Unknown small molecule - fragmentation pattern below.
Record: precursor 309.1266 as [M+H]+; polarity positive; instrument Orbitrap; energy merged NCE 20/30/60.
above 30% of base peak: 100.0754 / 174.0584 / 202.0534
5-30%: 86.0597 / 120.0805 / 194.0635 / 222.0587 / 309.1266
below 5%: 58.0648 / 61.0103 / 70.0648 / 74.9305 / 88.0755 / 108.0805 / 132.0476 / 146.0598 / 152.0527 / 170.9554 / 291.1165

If [M+H]+ is correct, the neutral compound is 309.1266 - 1.0073 = 308.1193 Da.
My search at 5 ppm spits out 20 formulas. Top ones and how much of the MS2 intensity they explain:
C15H20N2O3S -0.5 ppm, 99%
C13H14F2N6O -1.3 ppm, 94%
C12H21FN2O4S -4.2 ppm, 94%
C10H15F3N6O2 -5.0 ppm, 92%
Annotation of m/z 194.0635 as C10H12NOS+ requires C15H20N2O3S; C13H14F2N6O cannot supply it.
Chosen: C15H20N2O3S. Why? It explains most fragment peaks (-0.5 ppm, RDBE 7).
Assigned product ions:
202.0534 C8H12NO3S+, loss of C7H9N
174.0584 C7H12NO2S+, loss of C8H9NO
120.0805 C8H10N+, loss of C7H11NO3S
100.0754 C5H10NO+, loss of C10H11NO2S; methylene-morpholinium
86.0597 C4H8NO+, loss of C11H13NO2S
It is N-(4-methylphenyl)-2-{[2-(4-morpholinyl)-2-oxoethyl]sulfanyl}acetamide, C15H20N2O3S; SMILES string Cc1ccc(NC(=O)CSCC(=O)N2CCOCC2)cc1.
